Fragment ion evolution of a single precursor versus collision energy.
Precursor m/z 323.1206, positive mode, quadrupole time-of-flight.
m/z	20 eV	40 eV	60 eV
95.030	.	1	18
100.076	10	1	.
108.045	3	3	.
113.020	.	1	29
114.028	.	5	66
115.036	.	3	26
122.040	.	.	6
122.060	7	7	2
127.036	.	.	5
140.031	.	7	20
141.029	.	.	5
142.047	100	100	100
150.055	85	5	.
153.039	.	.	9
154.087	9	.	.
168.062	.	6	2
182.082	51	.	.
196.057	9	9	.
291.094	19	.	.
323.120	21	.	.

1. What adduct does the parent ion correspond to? [M+H]+
2. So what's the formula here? C16H16F2N2O3
3. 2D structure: C#CC(COC)NC(=O)C1CC(=O)N(c2ccc(F)c(F)c2)C1
